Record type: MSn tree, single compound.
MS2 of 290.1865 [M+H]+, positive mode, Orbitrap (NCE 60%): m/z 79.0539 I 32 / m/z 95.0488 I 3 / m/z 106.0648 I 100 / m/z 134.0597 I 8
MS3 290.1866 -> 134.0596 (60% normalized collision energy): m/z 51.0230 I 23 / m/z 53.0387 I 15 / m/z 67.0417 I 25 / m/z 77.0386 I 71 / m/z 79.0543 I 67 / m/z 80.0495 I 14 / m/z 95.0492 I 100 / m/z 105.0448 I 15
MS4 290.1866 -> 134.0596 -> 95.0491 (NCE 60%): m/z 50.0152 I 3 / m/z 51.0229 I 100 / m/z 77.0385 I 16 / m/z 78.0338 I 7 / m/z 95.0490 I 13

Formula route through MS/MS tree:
C16H24N3O2+ -(C8H16N2O)-> C8H8NO+ -(C2HN)-> C6H7O+
Q: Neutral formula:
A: C16H23N3O2
Q: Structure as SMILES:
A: CC(=O)N1CCC(CNC(=O)c2cc[nH]c2C2CC2)CC1
